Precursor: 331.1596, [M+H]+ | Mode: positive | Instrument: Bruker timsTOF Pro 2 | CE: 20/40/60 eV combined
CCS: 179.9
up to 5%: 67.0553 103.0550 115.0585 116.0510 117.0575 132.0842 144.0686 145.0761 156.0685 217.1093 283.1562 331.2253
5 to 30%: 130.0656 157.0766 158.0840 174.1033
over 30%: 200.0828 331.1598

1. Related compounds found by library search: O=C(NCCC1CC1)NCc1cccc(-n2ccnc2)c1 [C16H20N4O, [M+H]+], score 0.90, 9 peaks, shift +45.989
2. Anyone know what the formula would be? C17H22N4OS
3. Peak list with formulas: 217.1093 C11H13N4O+, 200.0828 C11H10N3O+, 174.1033 C10H12N3+, 158.0840 C10H10N2+, 157.0766 C10H9N2+, 156.0685 C10H8N2+, 115.0585 C6H11S+, 67.0553 C5H7+
4. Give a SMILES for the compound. CSC1CCC(NC(=O)NCc2cccc(-n3ccnc3)c2)C1
